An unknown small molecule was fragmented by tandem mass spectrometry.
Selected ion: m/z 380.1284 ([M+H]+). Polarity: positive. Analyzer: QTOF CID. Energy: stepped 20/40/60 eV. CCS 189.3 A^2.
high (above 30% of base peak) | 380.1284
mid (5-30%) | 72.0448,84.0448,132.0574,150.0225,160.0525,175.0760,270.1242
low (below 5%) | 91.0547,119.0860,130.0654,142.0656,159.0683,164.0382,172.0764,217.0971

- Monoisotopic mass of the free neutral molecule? 379.1202
- Determine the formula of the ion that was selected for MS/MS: C17H22N3O5S+
- Which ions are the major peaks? 270.1242 C15H16N3O2+, 150.0225 C4H8NO3S+, 84.0448 C4H6NO+
- Annotation, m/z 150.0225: C4H8NO3S+
- Going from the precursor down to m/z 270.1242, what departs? C2H6O3S
- Any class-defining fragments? 91.0547 = benzyl/tropylium
- Deduce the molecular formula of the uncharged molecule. C17H21N3O5S
- Ring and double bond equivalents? 9
- Functional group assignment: methoxy; sulfonamide; benzene ring; morpholine
- Give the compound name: 4-methanesulfonyl-2-{5-[2-(2-methoxy-5-methylphenyl)ethenyl]-1,3,4-oxadiazol-2-yl}morpholine
- Tentative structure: COc1ccc(C)cc1C=Cc1nnc(C2CN(S(C)(=O)=O)CCO2)o1
